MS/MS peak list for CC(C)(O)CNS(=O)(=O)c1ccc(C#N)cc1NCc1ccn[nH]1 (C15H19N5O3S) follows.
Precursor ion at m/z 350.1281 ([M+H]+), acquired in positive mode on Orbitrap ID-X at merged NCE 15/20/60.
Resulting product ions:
mass_to_charge: [54.0336,56.0492,71.0728,72.0807,81.0445,90.0913,95.0237,99.0551,135.0917,151.1104,197.0823,199.0980,252.0803,261.0442,332.1177,350.1281]
relInt: [31,25,33,145,1000,79,21,168,47,57,34,75,37,138,155,56]
label: ["C3H4N+","C3H6N+","C4H9N+","C4H10N+","C4H5N2+","C4H12NO+",null,null,null,null,"C11H9N4+","C11H11N4+","C11H14N3O2S+","C11H9N4O2S+","C15H18N5O2S+","C15H20N5O3S+"]
